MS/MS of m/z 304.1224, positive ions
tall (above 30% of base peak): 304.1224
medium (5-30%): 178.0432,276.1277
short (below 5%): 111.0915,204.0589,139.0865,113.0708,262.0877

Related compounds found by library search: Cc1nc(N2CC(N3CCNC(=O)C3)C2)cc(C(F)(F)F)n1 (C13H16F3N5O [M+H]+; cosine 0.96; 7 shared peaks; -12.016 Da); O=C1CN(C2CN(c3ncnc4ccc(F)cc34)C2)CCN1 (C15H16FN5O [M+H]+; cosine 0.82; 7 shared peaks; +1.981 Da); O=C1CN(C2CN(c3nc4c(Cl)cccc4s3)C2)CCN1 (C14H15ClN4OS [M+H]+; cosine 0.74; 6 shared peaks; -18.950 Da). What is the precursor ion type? [M+H]+. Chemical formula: C14H17N5OS. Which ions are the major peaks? 276.1277 C13H18N5S+; 178.0432 C8H8N3S+. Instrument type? Orbitrap ID-X. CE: 20% (normalized).
